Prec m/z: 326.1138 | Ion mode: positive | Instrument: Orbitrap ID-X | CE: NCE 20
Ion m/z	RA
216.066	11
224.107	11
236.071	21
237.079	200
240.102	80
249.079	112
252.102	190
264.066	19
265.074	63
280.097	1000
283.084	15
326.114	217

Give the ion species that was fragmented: [M+H]+. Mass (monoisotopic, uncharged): 325.1063. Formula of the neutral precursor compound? C17H15N3O4. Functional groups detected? carboxylic acid; methoxy; benzene ring. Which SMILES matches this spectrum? COc1ccc(-n2nnc(C(=O)O)c2-c2ccccc2)cc1OC.
